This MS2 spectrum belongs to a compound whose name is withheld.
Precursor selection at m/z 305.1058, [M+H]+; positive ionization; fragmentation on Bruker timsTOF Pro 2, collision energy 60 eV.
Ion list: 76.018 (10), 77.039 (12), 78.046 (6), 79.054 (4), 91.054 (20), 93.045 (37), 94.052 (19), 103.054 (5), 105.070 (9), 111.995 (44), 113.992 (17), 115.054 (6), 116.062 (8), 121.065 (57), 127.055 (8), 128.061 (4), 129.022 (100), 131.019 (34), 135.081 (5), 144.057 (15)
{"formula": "C16H17ClN2O2", "smiles": "C(CCC(=O)Nc1ncccc1Cl)c1ccc(OC)cc1"}
